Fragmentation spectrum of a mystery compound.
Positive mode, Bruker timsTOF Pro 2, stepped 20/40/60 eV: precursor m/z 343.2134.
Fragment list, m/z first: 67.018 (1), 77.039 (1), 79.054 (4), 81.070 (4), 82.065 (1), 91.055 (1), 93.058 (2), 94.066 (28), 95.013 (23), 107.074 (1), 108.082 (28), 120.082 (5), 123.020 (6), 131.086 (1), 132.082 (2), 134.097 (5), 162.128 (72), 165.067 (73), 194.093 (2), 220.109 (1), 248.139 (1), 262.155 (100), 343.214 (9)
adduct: [M+H]+
neutral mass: 342.2056
precursor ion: C19H27N4O2+
fragments: 262.155 C14H20N3O2+; 165.067 C8H9N2O2+; 162.128 C11H16N+; 108.082 C7H10N+; 94.066 C6H8N+
formula: C19H26N4O2
rdbe: 9
groups: amide
smiles: CCCn1nc(C(=O)N2CCCCCC2c2cccn2C)ccc1=O
